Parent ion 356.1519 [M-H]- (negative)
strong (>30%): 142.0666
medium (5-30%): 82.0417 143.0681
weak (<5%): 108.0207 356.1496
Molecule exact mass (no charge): 357.1590
Based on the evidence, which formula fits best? C21H19N5O
What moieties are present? urea; benzene ring; pyridine; pyrazole
Name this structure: 1-(naphthalen-1-yl)-3-{1-[2-(pyridin-4-yl)ethyl]-1H-pyrazol-3-yl}urea
Structure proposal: O=C(Nc1ccn(CCc2ccncc2)n1)Nc1cccc2ccccc12
Instrument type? Bruker timsTOF Pro 2
Energy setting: 20 eV
CCS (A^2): 198.1
